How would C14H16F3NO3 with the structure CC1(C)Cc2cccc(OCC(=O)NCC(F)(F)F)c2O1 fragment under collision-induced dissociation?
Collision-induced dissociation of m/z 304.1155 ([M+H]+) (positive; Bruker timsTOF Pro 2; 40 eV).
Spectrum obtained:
- DOMINANT, > 30 %: 135.0446 [C8H7O2+]
- INTERMEDIATE, 5–30 %: 91.0546 [C7H7+],107.0497 [C7H7O+],119.0861 [C9H11+],131.0497 [C9H7O+],147.0812,149.0605,164.0839
Ion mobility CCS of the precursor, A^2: 165.0
